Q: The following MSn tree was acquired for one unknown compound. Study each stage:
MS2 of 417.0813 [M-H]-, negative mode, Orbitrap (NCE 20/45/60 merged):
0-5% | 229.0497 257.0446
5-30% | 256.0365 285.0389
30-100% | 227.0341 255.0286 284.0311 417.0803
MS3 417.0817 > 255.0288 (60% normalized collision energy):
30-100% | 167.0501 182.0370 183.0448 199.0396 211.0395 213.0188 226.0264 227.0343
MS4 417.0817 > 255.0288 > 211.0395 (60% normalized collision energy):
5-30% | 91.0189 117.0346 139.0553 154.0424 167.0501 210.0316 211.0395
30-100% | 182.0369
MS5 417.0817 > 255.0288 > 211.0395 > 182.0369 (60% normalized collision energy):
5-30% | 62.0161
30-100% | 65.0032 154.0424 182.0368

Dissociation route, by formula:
C20H17O10- -(C6H10O5)-> C14H7O5- -(CO2)-> C13H7O3- -(CHO)-> C12H6O2-
FORMULA: C20H18O10
CLASS: Phenylpropanoids and polyketides > Flavonoids > Flavonoid glycosides
NP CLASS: Shikimates and Phenylpropanoids > Flavonoids > Flavonols
SMILES: c1(O)cc(O)cc2oc(-c3ccc(O)cc3)c(OC3OCC(O)C(O)C3O)c(=O)c12
REPORTED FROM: Rosa gallica, Rosa chinensis
